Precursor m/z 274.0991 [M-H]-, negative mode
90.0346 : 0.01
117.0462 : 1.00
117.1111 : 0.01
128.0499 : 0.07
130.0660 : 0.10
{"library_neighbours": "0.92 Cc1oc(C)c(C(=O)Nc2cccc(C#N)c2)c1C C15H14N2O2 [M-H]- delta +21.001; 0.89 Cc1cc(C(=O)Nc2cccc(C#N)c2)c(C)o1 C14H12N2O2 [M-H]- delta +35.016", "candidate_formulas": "C17H13N3O (+1.9 ppm), C7H11F2N9O (+3.3 ppm), C7H19F2N5S2 (+5.0 ppm), C13H19ClFNO2 (-8.9 ppm); 22 CHNOPSFCl formulas within 10 ppm", "formula": "C17H13N3O", "smiles": "c1ccc2[nH]cc(CC(=O)Nc3ccc(C#N)cc3)c2c1", "instrument": "Bruker timsTOF Pro 2", "collision_energy": "40 eV", "ccs": "165.6"}
